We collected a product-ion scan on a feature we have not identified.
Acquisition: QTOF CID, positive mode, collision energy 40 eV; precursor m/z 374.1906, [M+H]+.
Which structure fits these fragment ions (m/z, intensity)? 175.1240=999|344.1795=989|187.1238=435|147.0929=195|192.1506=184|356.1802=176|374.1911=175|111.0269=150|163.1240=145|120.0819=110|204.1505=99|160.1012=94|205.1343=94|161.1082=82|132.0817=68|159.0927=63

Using [M+H]+, the arithmetic 374.1906 - 1.0073 gives 373.1833 Da for M.
Accurate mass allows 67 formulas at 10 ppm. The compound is C20H27N3O2S (+2.5 ppm, 9 rings plus double bonds).
Main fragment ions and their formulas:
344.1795 C19H26N3OS+, loss of formaldehyde (CH2O)
192.1506 C11H18N3+, loss of C9H10O2S
187.1238 C12H15N2+, loss of C8H13NO2S
175.1240 C11H15N2+, loss of C9H13NO2S
147.0929 C9H11N2+, loss of C11H17NO2S
What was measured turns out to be CCn1cnc2c1CCN(C(=O)CCc1ccc(C)s1)C21CCOCC1, i.e. C20H27N3O2S.
